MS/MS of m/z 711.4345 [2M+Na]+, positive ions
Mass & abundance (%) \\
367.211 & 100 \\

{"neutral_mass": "344.2212", "formula": "C19H28N4O2", "instrument": "Bruker timsTOF Pro 2", "collision_energy": "20/40/60 eV combined", "ccs": "275.2"}
